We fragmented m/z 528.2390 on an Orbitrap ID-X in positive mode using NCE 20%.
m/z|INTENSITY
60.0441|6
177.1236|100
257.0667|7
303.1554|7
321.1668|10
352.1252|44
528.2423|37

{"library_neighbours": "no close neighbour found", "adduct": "[M+H]+", "neutral_mass": "527.2326", "candidate_formulas": "C25H31ClFN9O (-1.3 ppm), C20H37N3O13 (-1.7 ppm), C22H31F6N5O3 (-2.6 ppm), C18H36F3N3O11 (+2.9 ppm), C22H32ClF2N9O2 (-3.5 ppm); 148 CHNOPSFCl formulas within 5 ppm", "formula": "C20H37N3O13", "fragments": "352.1252 C13H22NO10+; 321.1668 C13H25N2O7+; 303.1554 C13H23N2O6+; 257.0667 C11H13O7+; 177.1236 C7H17N2O3+; 60.0441 C2H6NO+", "class": "Organic oxygen compounds > Organooxygen compounds > Carbohydrates and carbohydrate conjugates", "groups": "alcohol; primary amine; secondary amine", "name": "hygromycin b", "smiles": "O1C(CO)C(O)C2OC3(OC(C(N)CO)C(O)C(O)C3O)OC2C1OC1C(O)C(N)CC(NC)C1O"}
